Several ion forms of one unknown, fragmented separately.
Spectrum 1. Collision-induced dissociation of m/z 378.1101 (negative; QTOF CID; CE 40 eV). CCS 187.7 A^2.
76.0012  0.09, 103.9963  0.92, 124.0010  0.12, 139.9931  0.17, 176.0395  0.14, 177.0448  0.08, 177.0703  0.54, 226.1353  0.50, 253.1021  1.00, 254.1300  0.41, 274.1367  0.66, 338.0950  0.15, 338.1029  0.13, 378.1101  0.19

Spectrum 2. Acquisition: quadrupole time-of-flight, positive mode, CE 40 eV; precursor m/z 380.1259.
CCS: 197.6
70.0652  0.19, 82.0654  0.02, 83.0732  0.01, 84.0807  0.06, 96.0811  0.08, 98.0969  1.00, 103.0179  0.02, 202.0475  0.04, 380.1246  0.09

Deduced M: 379.1174 from 378.1101 as [M-H]-; 379.1186 from 380.1259 as [M+H]+.
Formula: C15H20F3N3O3S
Fragments: from the [M-H]- precursor, 338.0950 C15H17FN3O3S-; 253.1021 C12H17N2O2S-; 177.0703 C6H13N2O2S-; 124.0010 C3HF3NO-; 76.0012 C2F2N-
Smiles: CN1CCCC(NS(=O)(=O)c2ccc(C(=O)NCC(F)(F)F)cc2)C1
